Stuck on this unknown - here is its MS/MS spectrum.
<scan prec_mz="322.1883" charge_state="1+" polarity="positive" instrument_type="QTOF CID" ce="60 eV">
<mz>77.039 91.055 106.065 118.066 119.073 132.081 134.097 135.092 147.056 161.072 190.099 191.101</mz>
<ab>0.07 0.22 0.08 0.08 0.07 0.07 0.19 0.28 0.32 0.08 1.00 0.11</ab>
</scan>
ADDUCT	[M+H]+
PRECURSOR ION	C15H24N5O3+
FORMULA	C15H23N5O3
SMILES	NC(=O)c1cc(C2CCCN(CC(=O)N3CCOCC3)C2)n[nH]1
